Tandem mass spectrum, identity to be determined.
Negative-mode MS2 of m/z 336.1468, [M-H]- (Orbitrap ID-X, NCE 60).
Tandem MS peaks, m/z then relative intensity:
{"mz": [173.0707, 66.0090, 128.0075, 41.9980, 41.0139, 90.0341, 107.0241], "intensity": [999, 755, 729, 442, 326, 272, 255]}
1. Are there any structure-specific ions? 41.9980 = cyanate
2. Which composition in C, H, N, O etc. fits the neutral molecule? C18H19N5O2
3. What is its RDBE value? 12
4. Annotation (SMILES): Cc1ccc(C(=O)N2CC(Oc3cc(C)nc4ncnn34)C2)c(C)c1
